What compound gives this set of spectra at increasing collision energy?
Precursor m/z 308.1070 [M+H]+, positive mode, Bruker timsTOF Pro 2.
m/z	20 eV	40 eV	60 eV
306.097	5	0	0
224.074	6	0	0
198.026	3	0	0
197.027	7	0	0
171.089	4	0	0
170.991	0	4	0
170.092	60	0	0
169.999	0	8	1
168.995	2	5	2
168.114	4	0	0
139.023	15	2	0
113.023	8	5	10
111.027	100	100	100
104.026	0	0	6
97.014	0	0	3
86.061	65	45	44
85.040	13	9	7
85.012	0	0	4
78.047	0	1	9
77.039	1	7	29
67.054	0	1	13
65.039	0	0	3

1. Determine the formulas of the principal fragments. 170.092 C7H12N3O2+; 139.023 C7H7OS+; 111.027 C6H7S+; 86.061 C4H8NO+; 85.040 C3H5N2O+
2. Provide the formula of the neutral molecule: C14H17N3O3S
3. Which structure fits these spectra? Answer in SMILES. Cc1nnc(C2COCCN2C(=O)C(C)c2cccs2)o1
